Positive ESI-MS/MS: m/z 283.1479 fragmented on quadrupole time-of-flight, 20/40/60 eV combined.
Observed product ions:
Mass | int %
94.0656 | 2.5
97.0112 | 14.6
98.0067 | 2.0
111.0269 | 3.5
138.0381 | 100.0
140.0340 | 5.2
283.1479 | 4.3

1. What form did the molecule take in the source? [M+H]+
2. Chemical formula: C14H22N2O2S
3. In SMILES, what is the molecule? N(Cc1nc2c(s1)CCC2)C(C(=O)OC)C(C)(C)C
